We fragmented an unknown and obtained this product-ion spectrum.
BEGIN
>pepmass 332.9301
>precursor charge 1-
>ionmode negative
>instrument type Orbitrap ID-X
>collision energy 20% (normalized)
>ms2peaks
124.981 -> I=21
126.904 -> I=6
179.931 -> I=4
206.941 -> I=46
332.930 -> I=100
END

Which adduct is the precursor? [M-H]-
Precursor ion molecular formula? C8H6IN4OS-
Note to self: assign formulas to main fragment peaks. 206.941 C4H4IN2-; 126.904 I-; 124.981 C4HN2OS-
How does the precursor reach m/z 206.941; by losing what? C4H2N2OS
Formula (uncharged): C8H7IN4OS
RDBE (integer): 7
Tentative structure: c1csc(NC(=O)c2c(I)cnn2C)n1
